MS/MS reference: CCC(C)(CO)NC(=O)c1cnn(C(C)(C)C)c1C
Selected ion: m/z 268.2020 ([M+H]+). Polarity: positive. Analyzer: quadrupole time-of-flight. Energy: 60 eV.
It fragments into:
MZ	I
82.0291	81
83.0603	55
109.0405	1000
Collision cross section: 168.8
